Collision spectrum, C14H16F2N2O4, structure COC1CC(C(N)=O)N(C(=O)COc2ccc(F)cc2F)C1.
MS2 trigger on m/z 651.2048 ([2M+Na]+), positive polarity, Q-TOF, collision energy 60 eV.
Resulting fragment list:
mz | 182.0975 | 184.1133 | 208.0788 | 337.0970
I(rel) | 8 | 9 | 19 | 100
